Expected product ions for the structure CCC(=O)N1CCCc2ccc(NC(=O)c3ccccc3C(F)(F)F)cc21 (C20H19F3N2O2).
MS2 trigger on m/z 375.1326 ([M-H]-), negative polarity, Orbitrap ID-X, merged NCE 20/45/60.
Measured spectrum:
* 44.9977  15
* 145.0262  100 C7H4F3-
* 173.0711  16 C10H9N2O-
* 189.0158  3
* 229.0977  4 C13H13N2O2-
* 279.0929  6
* 375.1335  79
